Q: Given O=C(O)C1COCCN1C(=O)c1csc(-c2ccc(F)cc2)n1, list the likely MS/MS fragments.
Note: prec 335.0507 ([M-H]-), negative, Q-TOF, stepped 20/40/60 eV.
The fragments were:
170.028 49
178.013 999 C9H5FNS-
204.029 28
222.003 757
261.049 30 C13H10FN2OS-
291.061 357 C14H12FN2O2S-
335.050 206 C15H12FN2O4S-
CCS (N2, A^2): 180.8
